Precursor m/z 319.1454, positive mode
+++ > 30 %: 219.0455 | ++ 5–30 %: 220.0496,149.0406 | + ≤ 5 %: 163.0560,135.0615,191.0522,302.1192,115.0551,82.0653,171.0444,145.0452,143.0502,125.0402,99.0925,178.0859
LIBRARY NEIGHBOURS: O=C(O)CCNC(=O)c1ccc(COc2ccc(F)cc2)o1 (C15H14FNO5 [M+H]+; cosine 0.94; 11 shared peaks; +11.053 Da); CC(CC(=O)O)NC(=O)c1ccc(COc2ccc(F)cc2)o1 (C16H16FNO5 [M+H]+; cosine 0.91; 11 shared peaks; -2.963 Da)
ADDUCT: [M+H]+
CANDIDATE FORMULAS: C17H19FN2O3 (+0.5 ppm), C10H19FN8OS (-1.7 ppm), C13H23F4O2P (+3.0 ppm), C11H20FN6O2P (+3.7 ppm), C13H25ClF2O4 (-8.9 ppm); 45 CHNOPSFCl formulas within 10 ppm
FORMULA: C17H19FN2O3
FRAGMENTS: 302.1192 C17H17FNO3+; 219.0455 C12H8FO3+; 191.0522 C11H8FO2+; 163.0560 C10H8FO+
SMILES: NC1CCCN(C(=O)c2ccc(COc3ccc(F)cc3)o2)C1
INSTRUMENT: Bruker timsTOF Pro 2
COLLISION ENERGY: 40 eV
CCS: 177.8
